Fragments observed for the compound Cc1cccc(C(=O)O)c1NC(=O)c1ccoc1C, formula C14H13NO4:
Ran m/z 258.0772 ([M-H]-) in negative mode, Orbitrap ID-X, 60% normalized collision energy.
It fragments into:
(186.092) 13
(172.076) 4
(171.069) 6
(132.045) 6
(116.050) 5
(106.066) 24
(81.034) 100
(67.018) 5
(63.024) 9
(51.024) 6
(41.998) 5
(41.003) 20
